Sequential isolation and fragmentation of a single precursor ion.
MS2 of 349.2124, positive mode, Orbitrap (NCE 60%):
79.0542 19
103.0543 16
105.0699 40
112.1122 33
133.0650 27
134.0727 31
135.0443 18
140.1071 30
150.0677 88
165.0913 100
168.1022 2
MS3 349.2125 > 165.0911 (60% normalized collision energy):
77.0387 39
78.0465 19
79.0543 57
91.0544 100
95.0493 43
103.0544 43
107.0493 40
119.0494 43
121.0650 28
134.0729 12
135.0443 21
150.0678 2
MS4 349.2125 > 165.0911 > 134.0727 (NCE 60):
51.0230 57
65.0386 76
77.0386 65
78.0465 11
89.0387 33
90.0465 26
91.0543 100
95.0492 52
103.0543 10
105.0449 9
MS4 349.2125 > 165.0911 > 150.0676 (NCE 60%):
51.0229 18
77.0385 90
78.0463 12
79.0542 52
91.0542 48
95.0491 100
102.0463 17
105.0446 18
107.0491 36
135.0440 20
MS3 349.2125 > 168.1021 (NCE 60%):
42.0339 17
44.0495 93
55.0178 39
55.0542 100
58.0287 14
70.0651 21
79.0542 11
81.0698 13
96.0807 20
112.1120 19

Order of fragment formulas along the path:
C19H29N2O4+ -(C9H16N2O2)-> C10H13O2+ -(CH3O)-> C9H10O+
C19H29N2O4+ -(C9H16N2O2)-> C10H13O2+ -(CH3)-> C9H10O2+
C19H29N2O4+ -(C10H15NO2)-> C9H14NO2+
1. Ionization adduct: [M+H]+
2. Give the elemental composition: C19H28N2O4
3. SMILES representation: COc1ccc(C(C)NC(=O)CN2CCCCCCC2=O)cc1OC
